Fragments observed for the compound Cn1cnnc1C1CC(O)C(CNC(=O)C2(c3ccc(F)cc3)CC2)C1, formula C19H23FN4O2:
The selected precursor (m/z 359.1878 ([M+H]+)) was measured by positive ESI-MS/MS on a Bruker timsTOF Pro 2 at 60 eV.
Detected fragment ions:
tall (over 30%): 109.046 [C7H6F+]; 115.055; 133.046 [C9H6F+]; 135.061 [C9H8F+] | medium (5 to 30%): 146.072 [C8H8N3+]; 147.080 [C10H11O+]; 162.103 [C9H12N3+] | short (up to 5%): 84.057 [C3H6N3+]
Collision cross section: 188.5
